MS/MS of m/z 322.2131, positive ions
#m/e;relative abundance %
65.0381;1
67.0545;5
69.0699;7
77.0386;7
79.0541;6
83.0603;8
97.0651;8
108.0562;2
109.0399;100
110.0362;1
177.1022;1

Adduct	[M+H]+
Neutral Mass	321.2052
Candidate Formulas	C10H27N9OS (-0.3 ppm), C17H27N3O3 (+1.8 ppm), C12H28ClN7O (+4.5 ppm), C14H31N3O3S (-8.7 ppm); 15 CHNOPSFCl formulas within 10 ppm
Formula	C17H27N3O3
Fragments	109.0399 C5H5N2O+; 97.0651 C6H9O+; 83.0603 C4H7N2+; 77.0386 C6H5+; 69.0699 C5H9+
Smiles	COCC1(NC(=O)c2cc(C)n(C(C)C3CC3)n2)CCOCC1
Instrument	Bruker timsTOF Pro 2
Collision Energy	60 eV
Ccs	179.1
